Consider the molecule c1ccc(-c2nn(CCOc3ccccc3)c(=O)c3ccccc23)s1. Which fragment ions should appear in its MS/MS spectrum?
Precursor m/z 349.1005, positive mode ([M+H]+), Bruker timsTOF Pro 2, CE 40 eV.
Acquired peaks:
(257.0578 8) / (255.0592 100) C14H11N2OS+ / (240.0340 14) C13H8N2OS+ / (239.0294 21) C13H7N2OS+ / (238.0323 33) C14H8NOS+ / (228.0480 9) / (222.0792 61) / (221.0713 27) / (214.0328 10) / (211.0866 7) / (211.0334 4) C12H7N2S+ / (210.0376 10) / (195.0680 5) / (194.0840 8) / (193.0764 8) / (181.0527 16) / (153.0574 9) / (130.0290 70) C8H4NO+ / (102.0339 5) / (97.0107 6)
CCS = 183.1
